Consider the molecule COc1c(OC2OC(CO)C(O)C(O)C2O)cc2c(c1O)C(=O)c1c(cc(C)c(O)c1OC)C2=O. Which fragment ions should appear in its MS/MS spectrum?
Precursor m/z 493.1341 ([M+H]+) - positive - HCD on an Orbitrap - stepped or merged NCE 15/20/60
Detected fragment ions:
strong [> 30 %]	298.0471 331.0809
medium [5–30 %]	85.0279 242.0571 270.0520 316.0574
weak [≤ 5 %]	253.0489 273.0392
